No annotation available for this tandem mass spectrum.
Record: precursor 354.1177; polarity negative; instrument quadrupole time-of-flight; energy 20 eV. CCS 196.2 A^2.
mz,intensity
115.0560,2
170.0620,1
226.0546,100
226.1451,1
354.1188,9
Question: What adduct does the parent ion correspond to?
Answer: [M-H]-
Question: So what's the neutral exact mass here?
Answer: 355.1242
Question: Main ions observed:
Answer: 226.0546 C10H12NO3S-
Question: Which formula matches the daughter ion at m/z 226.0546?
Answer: C10H12NO3S-
Question: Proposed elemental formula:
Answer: C20H21NO3S
Question: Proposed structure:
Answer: CC(C)S(=O)(=O)c1ccc(C(=O)NC2C3Cc4ccccc4C32)cc1
